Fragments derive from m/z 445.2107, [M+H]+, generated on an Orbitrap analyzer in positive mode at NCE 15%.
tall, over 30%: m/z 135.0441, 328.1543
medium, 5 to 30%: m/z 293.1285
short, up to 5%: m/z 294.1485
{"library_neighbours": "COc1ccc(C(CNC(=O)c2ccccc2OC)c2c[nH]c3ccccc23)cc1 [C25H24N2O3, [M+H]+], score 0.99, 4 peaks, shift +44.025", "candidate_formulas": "C20H39ClFO3PS (+0.9 ppm), C27H28N2O4 (-3.3 ppm), C23H38ClO2PS (+3.5 ppm), C19H30ClFN6O3 (-4.0 ppm); 78 CHNOPSFCl formulas within 5 ppm", "formula": "C27H28N2O4", "fragments": "328.1543 C19H22NO4+, 293.1285 C18H17N2O2+, 135.0441 C8H7O2+", "groups": "amide; methoxy; benzene ring; indole", "smiles": "CCOc1ccc(C(CNC(=O)c2ccccc2OC)c2c[nH]c3ccccc23)cc1OC"}
